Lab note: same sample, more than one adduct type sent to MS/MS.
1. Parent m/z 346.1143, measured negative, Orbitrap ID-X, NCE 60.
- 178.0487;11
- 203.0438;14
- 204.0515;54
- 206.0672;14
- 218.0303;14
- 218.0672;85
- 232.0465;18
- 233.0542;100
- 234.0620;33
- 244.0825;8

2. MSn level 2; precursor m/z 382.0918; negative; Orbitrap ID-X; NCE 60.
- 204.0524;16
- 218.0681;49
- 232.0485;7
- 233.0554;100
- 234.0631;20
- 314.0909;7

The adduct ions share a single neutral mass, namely 347.1216 from 346.1143 as [M-H]-, 347.1224 from 382.0918 as [M+Cl]-.
FORMULA	C15H17N5O5
FRAGMENTS	from the [M+Cl]- precursor, 234.0631 C9H8N5O3-, 218.0681 C9H8N5O2-, 204.0524 C8H6N5O2-
SMILES	COC(=O)Cn1c(NCc2ccco2)nc2c1c(=O)n(C)c(=O)n2C
